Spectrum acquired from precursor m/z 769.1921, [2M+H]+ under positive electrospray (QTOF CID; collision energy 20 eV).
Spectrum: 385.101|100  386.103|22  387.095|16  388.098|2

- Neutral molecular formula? C15H20N4O4S2
